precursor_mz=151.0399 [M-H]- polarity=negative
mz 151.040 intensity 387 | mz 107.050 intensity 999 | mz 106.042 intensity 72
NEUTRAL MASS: 152.0473
CANDIDATE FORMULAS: C6H10F2S (+0.3 ppm), C8H8O3 (-1.1 ppm), C3H9ClN4O (+4.5 ppm)
FORMULA: C8H8O3
FRAGMENTS: 107.050 C7H7O-, 106.042 C7H6O-
NP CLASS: Shikimates and Phenylpropanoids > Phenolic acids (C6-C1) > Simple phenolic acids
SMILES: Cc1cccc(C(=O)O)c1O
NAME: 3-Methylsalicylic acid
INSTRUMENT: Orbitrap ID-X
COLLISION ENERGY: merged NCE 20/30/60
